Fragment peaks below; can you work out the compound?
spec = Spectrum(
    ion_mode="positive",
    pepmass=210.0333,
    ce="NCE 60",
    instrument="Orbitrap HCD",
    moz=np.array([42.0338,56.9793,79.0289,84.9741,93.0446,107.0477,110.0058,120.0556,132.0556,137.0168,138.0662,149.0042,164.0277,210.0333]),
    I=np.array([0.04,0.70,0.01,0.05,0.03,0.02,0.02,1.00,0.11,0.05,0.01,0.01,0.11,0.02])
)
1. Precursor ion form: [M+H]+
2. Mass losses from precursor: CH2O2 (formic acid (or H2O + CO)) to 164.0277
3. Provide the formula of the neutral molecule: C8H7N3O2S
4. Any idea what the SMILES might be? Cn1cc(-c2nc(C(=O)O)cs2)cn1
